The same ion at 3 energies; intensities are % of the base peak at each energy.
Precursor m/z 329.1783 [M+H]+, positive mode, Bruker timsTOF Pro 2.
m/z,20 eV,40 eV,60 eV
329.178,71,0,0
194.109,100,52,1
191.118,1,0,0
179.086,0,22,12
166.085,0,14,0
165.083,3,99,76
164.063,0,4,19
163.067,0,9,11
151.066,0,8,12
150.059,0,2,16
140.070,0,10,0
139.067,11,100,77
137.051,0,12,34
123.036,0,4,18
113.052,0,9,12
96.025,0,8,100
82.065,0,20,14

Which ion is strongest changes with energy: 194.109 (C10H13FN3+) at the low end, 96.025 (C5H3FN+) at the high end.
Fragments: 194.109 C10H13FN3+, 165.083 C9H10FN2+, 164.063 C8H7FN3+, 163.067 C9H8FN2+, 151.066 C8H8FN2+, 150.059 C8H7FN2+, 139.067 C7H8FN2+, 137.051 C7H6FN2+
Formula: C18H21FN4O
Smiles: CN(C(=O)CN1CCN(c2ccc(F)cn2)CC1)c1ccccc1
